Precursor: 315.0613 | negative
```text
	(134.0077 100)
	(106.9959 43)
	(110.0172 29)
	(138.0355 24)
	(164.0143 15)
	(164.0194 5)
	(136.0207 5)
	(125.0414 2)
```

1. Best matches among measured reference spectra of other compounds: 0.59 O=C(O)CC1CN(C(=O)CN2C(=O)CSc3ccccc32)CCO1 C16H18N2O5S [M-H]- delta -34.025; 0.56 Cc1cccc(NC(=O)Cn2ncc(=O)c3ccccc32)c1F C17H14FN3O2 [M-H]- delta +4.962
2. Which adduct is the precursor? [M-H]-
3. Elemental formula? C16H13FN2O2S
4. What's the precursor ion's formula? C16H12FN2O2S-
5. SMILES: COc1cc(F)cc(CNC(=O)c2ccc3ncsc3c2)c1
6. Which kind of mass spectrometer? Bruker timsTOF Pro 2
7. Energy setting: 60 eV
8. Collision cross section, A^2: 175.1
